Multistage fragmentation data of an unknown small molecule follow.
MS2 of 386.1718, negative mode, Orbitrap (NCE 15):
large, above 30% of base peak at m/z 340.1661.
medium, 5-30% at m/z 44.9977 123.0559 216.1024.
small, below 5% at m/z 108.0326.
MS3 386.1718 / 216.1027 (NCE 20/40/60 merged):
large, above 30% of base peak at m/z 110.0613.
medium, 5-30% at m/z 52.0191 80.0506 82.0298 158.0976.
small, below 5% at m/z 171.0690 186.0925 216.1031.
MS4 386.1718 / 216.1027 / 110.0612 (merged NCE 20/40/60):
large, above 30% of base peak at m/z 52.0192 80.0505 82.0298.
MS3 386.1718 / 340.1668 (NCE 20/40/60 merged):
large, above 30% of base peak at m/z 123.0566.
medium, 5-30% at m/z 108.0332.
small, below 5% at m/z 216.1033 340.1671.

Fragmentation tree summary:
C20H24N3O5-, minus C7H10N2O3 gives C13H14NO2-, minus C7H6O gives C6H8NO-
C20H24N3O5-, minus CH2O2 gives C19H22N3O3-
- Which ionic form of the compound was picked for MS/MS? [M+HCOO]-
- Candidate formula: C19H23N3O3
- What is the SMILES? COc1ccc(NC(=O)NC(CC2CCOC2)c2ccccc2)cn1
